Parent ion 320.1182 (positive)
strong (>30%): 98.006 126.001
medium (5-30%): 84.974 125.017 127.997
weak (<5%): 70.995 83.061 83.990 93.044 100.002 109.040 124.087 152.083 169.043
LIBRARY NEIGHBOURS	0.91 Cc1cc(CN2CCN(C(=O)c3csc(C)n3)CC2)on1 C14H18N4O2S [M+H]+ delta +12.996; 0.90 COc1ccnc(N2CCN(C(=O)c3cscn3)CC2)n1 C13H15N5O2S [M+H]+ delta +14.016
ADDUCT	[M+H]+
CANDIDATE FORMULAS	C11H18FN5O3S (-1.6 ppm), C14H17N5O2S (+2.0 ppm), C9H18ClN9S (+4.6 ppm), C9H23FN3O4PS (-6.8 ppm), C16H18ClN3O2 (+6.8 ppm); 53 CHNOPSFCl formulas within 10 ppm
FORMULA	C14H17N5O2S
FRAGMENTS	126.001 C5H4NOS+; 125.017 C5H5N2S+; 98.006 C4H4NS+
SMILES	COc1ccnc(N2CCN(C(=O)c3csc(C)n3)CC2)n1
INSTRUMENT	Bruker timsTOF Pro 2
COLLISION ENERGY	60 eV
CCS	169.0
